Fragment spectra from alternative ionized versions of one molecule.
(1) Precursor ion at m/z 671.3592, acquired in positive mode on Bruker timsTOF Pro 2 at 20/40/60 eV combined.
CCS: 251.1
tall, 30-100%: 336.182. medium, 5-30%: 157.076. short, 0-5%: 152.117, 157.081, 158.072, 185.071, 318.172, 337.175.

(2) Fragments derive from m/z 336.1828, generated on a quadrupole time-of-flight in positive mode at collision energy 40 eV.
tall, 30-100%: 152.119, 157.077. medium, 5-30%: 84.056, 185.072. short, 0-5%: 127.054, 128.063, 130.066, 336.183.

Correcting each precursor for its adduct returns 335.1760 from 671.3592 as [2M+H]+, 335.1755 from 336.1828 as [M+H]+.
Neutral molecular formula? C19H21N5O
What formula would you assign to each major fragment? from the [M+H]+ precursor, 185.072 C11H9N2O+; 157.077 C10H9N2+; 152.119 C8H14N3+; 84.056 C3H6N3+
Annotation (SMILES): O=C(Cc1ccc(-n2cccn2)cc1)Nc1cc(C2CCCC2)[nH]n1
What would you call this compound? N-(5-cyclopentyl-1H-pyrazol-3-yl)-2-[4-(1H-pyrazol-1-yl)phenyl]acetamide
